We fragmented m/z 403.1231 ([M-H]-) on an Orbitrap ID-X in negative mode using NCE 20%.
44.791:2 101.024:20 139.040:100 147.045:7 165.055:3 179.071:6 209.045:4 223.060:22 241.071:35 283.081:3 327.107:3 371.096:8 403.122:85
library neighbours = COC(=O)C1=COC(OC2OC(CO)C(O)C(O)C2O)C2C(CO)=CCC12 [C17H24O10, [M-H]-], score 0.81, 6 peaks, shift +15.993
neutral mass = 404.1319
candidate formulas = C17H26ClF4O2P (+2.2 ppm), C15H20N10S2 (-2.5 ppm), C17H24O11 (-3.7 ppm), C18H29Cl2F3S (-3.8 ppm); 82 CHNOPSFCl formulas within 5 ppm
formula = C17H24O11
neutral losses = CH4O (methanol) to 371.096, C6H10O5 (an anhydrohexose) to 241.071, C6H12O6 (a hexose) to 223.060
np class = Terpenoids / Monoterpenoids / Iridoids monoterpenoids
smiles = O1C(CO)C(O)C(O)C(O)C1OC1OC=C(C(=O)OC)C2CCC(C(=O)O)C12
name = 11-Methylforsythide
reported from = Forsythia europaea
